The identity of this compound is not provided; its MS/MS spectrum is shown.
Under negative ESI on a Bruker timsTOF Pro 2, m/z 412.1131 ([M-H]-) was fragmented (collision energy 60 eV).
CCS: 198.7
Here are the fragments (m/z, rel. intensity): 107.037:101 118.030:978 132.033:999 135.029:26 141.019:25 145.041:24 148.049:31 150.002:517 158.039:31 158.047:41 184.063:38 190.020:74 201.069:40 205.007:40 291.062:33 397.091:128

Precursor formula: C21H19FN3O3S-. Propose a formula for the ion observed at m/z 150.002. C7H4NOS-. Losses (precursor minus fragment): CH3 (a methyl radical) to 397.091. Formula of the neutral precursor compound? C21H20FN3O3S. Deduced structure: COc1ccc(Nc2nc(C(=O)N3CCOC(c4ccccc4F)C3)cs2)cc1. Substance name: 4-[2-(2-fluorophenyl)morpholine-4-carbonyl]-N-(4-methoxyphenyl)-1,3-thiazol-2-amine.
